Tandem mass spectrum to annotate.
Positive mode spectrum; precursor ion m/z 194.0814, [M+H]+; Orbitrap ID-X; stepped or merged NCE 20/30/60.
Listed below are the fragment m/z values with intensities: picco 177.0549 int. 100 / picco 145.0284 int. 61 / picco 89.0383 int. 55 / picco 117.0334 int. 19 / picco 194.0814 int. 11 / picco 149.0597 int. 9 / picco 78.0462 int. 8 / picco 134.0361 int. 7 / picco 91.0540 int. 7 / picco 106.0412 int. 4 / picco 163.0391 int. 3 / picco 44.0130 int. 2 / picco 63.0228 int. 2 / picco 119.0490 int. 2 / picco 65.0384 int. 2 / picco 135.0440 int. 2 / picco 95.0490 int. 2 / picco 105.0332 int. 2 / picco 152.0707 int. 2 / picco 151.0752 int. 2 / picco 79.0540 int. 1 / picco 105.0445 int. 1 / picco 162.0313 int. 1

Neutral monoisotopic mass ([M+H]+): 194.0814 - 1.0073 = 193.0741 Da
Mass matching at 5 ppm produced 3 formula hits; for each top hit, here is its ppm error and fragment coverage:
C10H11NO3 +1.2 ppm, 79%
C8H13F2NS +2.3 ppm, 39%
C7H12FNO4 -4.7 ppm, 1%
Evidence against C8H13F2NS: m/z 117.0334 is matched only by C8H5O+ from C10H11NO3.
The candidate C10H11NO3 wins on explained fragment intensity; error +1.2 ppm, RDBE 6.
My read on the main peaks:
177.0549 C10H9O3+, loss of ammonia (H3N); feruloyl acylium
149.0597 C9H9O2+, loss of formamide (or NH3 + CO) (CH3NO)
145.0284 C9H5O2+, loss of CH7NO
134.0361 C8H6O2+, loss of C2H6NO
117.0334 C8H5O+, loss of C2H7NO2
106.0412 C7H6O+, loss of C3H6NO2
91.0540 C7H7+, loss of C3H5NO3; benzyl/tropylium
89.0383 C7H5+, loss of C3H7NO3
78.0462 C6H6+, loss of C4H6NO3
Pieces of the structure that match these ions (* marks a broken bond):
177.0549 *C(=O)C=Cc1ccc(O)c(OC)c1
149.0597 *C=Cc1ccc(O)c(OC)c1
145.0284 *C(=O)C=Cc1ccc(O)c(*)c1
134.0361 *C=Cc1ccc(O)c(O*)c1
Natural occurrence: Hypecoum imberbe
The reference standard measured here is Ferulamide, C10H11NO3, COc1cc(C=CC(N)=O)ccc1O.
Can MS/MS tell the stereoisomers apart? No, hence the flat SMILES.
